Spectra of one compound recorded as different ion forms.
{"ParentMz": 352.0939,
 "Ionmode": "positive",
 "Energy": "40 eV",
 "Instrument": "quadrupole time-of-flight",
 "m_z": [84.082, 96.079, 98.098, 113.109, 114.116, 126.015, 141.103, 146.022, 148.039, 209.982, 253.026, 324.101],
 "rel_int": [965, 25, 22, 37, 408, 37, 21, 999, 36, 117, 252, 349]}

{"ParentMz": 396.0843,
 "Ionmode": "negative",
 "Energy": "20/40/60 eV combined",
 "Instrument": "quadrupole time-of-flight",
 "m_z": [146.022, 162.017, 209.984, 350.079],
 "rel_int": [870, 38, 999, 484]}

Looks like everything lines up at 351.0866 from 352.0939 as [M+H]+; 351.0861 from 396.0843 as [M+HCOO]- neutral.
1. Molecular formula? C13H16F3N3O3S
2. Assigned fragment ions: from the [M+HCOO]- precursor, 350.079 C13H15F3N3O3S-; 209.984 C6H3F3NO2S-; 146.022 C6H3F3N-
3. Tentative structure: CC(C)C1C(=O)NCCN1S(=O)(=O)c1ccc(C(F)(F)F)nc1
4. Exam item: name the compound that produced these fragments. 3-(propan-2-yl)-4-{[6-(trifluoromethyl)pyridin-3-yl]sulfonyl}piperazin-2-one
